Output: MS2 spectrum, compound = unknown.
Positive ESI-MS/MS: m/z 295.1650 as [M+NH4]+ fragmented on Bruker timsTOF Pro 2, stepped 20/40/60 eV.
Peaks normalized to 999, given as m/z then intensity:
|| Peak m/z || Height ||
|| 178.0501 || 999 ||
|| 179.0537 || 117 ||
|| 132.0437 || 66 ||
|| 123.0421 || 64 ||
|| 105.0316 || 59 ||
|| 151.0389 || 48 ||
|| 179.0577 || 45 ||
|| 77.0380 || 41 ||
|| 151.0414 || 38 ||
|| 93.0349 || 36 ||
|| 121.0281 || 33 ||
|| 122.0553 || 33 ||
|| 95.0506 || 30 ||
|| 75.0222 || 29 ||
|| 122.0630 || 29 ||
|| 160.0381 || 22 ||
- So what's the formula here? C15H19NO4
- What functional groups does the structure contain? ester; amide; benzene ring
- Give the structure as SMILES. C1(OC(=O)c2cccc(OCC(N)=O)c2)CCCCC1
- Any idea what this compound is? cyclohexyl 3-(carbamoylmethoxy)benzoate
